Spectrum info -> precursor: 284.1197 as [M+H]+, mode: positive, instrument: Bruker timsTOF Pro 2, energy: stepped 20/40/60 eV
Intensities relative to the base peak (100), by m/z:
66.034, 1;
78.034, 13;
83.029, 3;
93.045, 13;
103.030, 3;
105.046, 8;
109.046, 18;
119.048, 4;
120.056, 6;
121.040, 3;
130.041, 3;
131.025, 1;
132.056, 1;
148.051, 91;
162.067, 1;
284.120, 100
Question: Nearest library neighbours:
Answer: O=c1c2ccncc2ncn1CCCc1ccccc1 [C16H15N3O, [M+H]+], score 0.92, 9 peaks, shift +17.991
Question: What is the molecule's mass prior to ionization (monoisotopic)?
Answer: 283.1121
Question: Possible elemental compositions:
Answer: C16H14FN3O (+1.2 ppm), C11H14F5N3 (+5.8 ppm), C11H17N5O2S (+7.5 ppm); 22 CHNOPSFCl formulas within 10 ppm
Question: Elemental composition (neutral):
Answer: C16H14FN3O
Question: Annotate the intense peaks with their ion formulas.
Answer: 148.051 C7H6N3O+; 130.041 C7H4N3+; 120.056 C6H6N3+; 109.046 C7H6F+
Question: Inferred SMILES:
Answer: O=c1c2ccncc2ncn1CCCc1cccc(F)c1
